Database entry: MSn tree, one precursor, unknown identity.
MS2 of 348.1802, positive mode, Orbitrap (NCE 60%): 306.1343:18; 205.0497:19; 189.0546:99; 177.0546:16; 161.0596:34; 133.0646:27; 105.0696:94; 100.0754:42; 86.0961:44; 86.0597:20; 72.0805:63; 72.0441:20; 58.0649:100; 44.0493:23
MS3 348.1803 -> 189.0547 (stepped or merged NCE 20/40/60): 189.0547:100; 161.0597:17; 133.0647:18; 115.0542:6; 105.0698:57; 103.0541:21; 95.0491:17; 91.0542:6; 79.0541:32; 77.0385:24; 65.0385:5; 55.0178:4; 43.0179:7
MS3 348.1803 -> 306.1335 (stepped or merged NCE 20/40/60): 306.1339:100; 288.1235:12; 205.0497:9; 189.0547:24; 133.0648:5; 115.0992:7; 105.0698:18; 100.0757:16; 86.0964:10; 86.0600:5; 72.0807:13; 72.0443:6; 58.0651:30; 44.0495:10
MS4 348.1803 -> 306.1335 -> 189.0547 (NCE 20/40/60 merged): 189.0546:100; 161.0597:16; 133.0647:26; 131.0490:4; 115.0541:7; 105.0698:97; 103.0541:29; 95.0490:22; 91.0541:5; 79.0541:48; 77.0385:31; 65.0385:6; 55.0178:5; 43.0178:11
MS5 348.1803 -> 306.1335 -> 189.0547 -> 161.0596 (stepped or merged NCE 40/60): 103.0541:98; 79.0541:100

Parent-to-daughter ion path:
C19H26NO5+ -(C8H17NO2)-> C11H9O3+
C19H26NO5+ -(C3H6)-> C16H20NO5+ -(C5H11NO2)-> C11H9O3+ -(CO)-> C10H9O2+
1. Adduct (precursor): [M+H]+
2. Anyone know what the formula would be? C19H25NO5
3. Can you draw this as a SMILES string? c12cc(OCC(=O)N(CC)CC)ccc1oc(C)c2C(=O)OC(C)C
